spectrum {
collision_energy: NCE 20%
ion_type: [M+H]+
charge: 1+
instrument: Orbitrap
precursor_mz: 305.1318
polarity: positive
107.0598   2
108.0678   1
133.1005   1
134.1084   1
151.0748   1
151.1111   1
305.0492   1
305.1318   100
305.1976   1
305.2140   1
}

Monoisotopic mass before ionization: 304.1245. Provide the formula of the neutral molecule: C16H20N2O2S. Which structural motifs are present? sulfonamide, benzene ring, pyridine. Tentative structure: c1cncc(CNS(=O)(=O)c2cc(C)c(C)c(C)c2C)c1.
